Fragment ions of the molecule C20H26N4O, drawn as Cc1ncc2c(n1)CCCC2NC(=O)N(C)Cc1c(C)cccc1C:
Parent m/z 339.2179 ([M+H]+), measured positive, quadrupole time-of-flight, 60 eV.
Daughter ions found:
Strong at m/z 119.087 [C9H11+]	145.077 [C9H9N2+]	147.093 [C9H11N2+].
Medium at m/z 77.040 [C6H5+]	79.055	91.055 [C7H7+]	106.066 [C7H8N+]	118.066 [C8H8N+]	132.069 [C8H8N2+]	190.098 [C10H12N3O+].
Weak at m/z 103.055 [C8H7+]	104.063 [C8H8+]	117.071 [C9H9+]	121.077 [C7H9N2+]	133.076 [C8H9N2+].
CCS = 180.7
